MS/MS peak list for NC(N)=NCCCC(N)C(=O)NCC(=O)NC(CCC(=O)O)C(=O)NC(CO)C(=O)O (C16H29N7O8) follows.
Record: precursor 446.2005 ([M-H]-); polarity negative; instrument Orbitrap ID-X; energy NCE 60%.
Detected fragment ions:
Large [above 30% of base peak] at m/z 128.0351,153.0669.
Medium [5-30%] at m/z 141.0669,74.0244,131.0824,144.1141,130.0985,82.0295,185.0567,104.0350,170.0935,127.0876,124.0402,187.1198,171.0773,41.9981,84.0451.
Small [below 5%] at m/z 127.0510,84.0087,213.0992.
